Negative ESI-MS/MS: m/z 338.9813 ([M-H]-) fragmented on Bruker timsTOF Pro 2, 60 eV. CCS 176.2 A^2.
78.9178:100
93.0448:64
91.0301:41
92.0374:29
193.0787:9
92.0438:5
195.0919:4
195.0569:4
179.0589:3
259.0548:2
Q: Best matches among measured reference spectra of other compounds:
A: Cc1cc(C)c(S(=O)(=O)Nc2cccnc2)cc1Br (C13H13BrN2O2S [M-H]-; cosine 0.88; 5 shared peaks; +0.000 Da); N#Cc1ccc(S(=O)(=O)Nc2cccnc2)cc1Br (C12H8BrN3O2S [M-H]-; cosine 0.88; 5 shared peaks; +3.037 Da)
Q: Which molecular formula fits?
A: C13H13BrN2O2S
Q: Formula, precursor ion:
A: C13H12BrN2O2S-
Q: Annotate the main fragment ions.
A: 93.0448 C5H5N2-; 92.0374 C5H4N2-; 91.0301 C5H3N2-; 78.9178 Br-
Q: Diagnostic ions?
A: 78.9178 = bromide
Q: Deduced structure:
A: Cc1cc(Br)c(S(=O)(=O)Nc2cccnc2)cc1C
Q: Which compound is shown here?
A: 2-bromo-4,5-dimethyl-N-(pyridin-3-yl)benzene-1-sulfonamide
